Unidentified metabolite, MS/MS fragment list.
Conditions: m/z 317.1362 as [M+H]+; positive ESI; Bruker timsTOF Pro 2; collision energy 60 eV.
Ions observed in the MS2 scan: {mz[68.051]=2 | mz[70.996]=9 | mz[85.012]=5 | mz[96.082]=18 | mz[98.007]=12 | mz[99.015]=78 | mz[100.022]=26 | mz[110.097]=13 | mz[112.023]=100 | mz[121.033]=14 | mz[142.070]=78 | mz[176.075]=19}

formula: C14H24N2O2S2
smiles: CC(C)Cc1ncc(CN2CCC(C)S(=O)(=O)CC2)s1
